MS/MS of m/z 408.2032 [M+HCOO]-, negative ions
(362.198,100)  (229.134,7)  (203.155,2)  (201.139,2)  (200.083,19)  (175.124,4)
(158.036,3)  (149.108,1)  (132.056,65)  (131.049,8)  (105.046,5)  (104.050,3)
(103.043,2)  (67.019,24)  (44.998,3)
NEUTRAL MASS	363.2059
FORMULA	C21H25N5O
SMILES	O=C(Nc1ccc2[nH]ncc2c1)C1CCn2c(cnc2C2CCCCC2)C1
INSTRUMENT	Orbitrap ID-X, MSn scans merged into one pseudo-MS2
COLLISION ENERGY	stepped or merged NCE 15/20/40/60
